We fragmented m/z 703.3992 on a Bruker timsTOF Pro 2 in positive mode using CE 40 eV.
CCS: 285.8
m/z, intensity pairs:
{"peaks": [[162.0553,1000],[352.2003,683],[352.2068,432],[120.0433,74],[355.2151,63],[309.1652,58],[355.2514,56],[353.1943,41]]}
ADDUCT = [2M+H]+
FORMULA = C21H25N3O2
FRAGMENTS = 352.2003 C21H26N3O2+; 162.0553 C9H8NO2+; 120.0433 C7H6NO+
SMILES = CC(=O)Nc1ccc(C(=O)N2CCN(c3cccc(C)c3C)CC2)cc1
